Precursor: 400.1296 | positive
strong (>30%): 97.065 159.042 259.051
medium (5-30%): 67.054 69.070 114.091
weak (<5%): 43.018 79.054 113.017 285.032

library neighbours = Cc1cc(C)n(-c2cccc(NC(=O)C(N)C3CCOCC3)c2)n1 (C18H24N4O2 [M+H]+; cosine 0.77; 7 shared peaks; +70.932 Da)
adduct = [M+H]+
neutral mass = 399.1228
candidate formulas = C18H20F3N3O2S (-1.3 ppm), C15H27ClNO7P (+2.4 ppm), C18H18ClN7O2 (+3.2 ppm); 77 CHNOPSFCl formulas within 5 ppm
formula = C18H20F3N3O2S
fragments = 259.051 C11H10F3N2S+; 159.042 C8H6F3+; 114.091 C6H12NO+; 97.065 C6H9O+; 67.054 C5H7+
smiles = NC(C(=O)Nc1ncc(Cc2ccc(C(F)(F)F)cc2)s1)C1CCOCC1
instrument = Orbitrap ID-X
collision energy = NCE 60
